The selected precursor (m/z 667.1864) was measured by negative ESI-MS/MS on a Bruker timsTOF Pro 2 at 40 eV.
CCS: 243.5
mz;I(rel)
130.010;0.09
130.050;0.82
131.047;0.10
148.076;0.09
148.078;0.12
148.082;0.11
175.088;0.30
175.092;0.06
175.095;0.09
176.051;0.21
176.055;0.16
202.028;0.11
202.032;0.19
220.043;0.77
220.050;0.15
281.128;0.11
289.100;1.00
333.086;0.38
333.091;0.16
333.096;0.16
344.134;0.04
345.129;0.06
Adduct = [2M-H]-
Formula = C16H15FN2O5
Fragments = 289.100 C15H14FN2O3-; 176.051 C10H7FNO-; 130.050 C5H8NO3-
Rdbe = 10
Name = 4-{2-[2-(4-fluorophenyl)-1,3-oxazol-4-yl]acetyl}morpholine-3-carboxylic acid
Smiles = O=C(O)C1COCCN1C(=O)Cc1coc(-c2ccc(F)cc2)n1
